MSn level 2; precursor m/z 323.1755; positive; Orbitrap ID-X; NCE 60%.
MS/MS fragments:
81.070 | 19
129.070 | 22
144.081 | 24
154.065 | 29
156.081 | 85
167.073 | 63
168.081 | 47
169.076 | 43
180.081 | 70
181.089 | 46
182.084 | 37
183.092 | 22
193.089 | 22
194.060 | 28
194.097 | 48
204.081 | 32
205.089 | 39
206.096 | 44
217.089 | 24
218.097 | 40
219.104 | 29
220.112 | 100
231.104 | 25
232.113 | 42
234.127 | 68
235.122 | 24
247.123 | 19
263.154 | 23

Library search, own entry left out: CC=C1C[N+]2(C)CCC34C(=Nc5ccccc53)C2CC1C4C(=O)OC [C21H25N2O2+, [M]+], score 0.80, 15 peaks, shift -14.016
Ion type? [M+H]+
Which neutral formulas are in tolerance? C20H22N2O2 (+0.3 ppm), C12H26N4O4S (+2.3 ppm), C15H25F3N2S (-2.6 ppm), C18H27O3P (-4.8 ppm); 14 CHNOPSFCl formulas within 5 ppm
What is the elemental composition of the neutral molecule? C20H22N2O2
Key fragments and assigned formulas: 220.112 C16H14N+; 180.081 C13H10N+; 156.081 C11H10N+
Can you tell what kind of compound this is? Alkaloids and derivatives / Akuammilan and related alkaloids
npclassifier: Alkaloids; Tryptophan alkaloids; Corynanthe type
Compound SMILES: CC=C1CN2CCC34C(=Nc5ccccc53)C2CC1C4C(=O)OC
Annotated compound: Strictamine
